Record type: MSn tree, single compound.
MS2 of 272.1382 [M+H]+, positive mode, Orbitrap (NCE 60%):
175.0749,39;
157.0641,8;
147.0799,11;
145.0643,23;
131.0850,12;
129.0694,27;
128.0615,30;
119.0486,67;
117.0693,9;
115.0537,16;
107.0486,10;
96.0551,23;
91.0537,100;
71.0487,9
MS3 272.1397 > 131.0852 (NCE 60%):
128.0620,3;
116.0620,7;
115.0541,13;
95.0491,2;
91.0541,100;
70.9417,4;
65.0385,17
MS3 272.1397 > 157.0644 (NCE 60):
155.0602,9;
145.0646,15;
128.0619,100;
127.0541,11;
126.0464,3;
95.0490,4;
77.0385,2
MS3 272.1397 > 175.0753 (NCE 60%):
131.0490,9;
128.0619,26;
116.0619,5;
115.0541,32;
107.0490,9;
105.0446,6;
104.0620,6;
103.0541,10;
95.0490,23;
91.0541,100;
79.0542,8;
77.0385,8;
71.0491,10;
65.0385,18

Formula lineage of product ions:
C15H18N3O2+ -(C5H7N3O2)-> C10H11+
C15H18N3O2+ -(C4H9N3O)-> C11H9O+
C15H18N3O2+ -(C4H7N3)-> C11H11O2+
{"formula": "C15H17N3O2", "smiles": "Cn1cc(NC(=O)c2cccc(C3CCOC3)c2)cn1", "name": "N-(1-methyl-1H-pyrazol-4-yl)-3-(oxolan-3-yl)benzamide"}
